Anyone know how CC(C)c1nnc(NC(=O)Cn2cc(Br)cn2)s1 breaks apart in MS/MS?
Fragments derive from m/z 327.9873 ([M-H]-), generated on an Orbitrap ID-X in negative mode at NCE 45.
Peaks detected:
Low abundance | 41.0141, 144.9402 [C3H2BrN2-]
Less abundant | 57.9752, 72.9861, 78.9184 [Br-], 142.0439 [C5H8N3S-]
Abundant | 184.9350 [C5H2BrN2O-], 226.9568
